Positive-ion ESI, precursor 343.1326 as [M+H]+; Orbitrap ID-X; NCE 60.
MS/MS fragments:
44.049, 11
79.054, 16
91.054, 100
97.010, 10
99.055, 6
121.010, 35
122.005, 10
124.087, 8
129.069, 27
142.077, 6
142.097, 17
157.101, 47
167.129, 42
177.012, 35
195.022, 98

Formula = C16H18N6OS
Groups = amide; thiophene; pyrazole
Name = 5-[3-(PROPAN-2-YL)-5H,6H,7H,8H-[1,2,4]TRIAZOLO[4,3-A]PYRAZINE-7-CARBONYL]-3-(THIOPHEN-2-YL)-1H-PYRAZOLE
Smiles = CC(C)c1nnc2n1CCN(C(=O)c1cc(-c3cccs3)[nH]n1)C2
